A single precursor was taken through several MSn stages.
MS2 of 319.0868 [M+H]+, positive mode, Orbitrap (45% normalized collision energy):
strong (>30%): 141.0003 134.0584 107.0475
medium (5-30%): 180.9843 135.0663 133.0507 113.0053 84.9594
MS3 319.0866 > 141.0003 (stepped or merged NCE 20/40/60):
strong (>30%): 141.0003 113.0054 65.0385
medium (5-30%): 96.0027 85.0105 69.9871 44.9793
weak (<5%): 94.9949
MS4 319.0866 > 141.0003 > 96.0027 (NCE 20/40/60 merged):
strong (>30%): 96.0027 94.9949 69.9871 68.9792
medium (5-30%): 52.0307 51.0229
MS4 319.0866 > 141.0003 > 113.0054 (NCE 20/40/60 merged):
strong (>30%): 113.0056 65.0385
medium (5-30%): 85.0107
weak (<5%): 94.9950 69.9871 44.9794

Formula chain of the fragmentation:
C14H15N4O3S+ -(C8H10N4O)-> C6H5O2S+ -(CHO2)-> C5H4S+
C14H15N4O3S+ -(C8H10N4O)-> C6H5O2S+ -(CO)-> C5H5OS+
Question: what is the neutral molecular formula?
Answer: C14H14N4O3S
Question: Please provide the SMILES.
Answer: c1cccc(S(=O)(=O)Nc2cnc3ccnn3c2)c1OCC
